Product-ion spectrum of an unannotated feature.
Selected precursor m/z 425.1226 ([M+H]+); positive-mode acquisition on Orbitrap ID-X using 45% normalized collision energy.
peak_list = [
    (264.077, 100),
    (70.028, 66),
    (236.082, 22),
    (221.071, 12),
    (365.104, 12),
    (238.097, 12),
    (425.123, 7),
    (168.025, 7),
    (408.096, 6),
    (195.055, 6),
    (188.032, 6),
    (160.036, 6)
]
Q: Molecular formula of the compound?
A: C22H15F3N4O2
Q: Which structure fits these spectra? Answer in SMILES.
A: c1(Oc2ccnc(N)n2)ccc2c(C(=O)Nc3cccc(C(F)(F)F)c3)cccc2c1
